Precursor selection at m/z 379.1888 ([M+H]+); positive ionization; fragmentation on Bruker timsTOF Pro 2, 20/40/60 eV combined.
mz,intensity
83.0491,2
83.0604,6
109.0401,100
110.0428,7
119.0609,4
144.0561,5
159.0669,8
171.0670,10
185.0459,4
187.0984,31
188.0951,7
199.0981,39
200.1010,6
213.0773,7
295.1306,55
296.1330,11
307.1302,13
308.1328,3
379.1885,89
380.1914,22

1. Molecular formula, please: C20H22N6O2
2. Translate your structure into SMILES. CCn1c(NC(=O)c2cc(C)nn2C2CCOCC2)nc2cc(C#N)ccc21
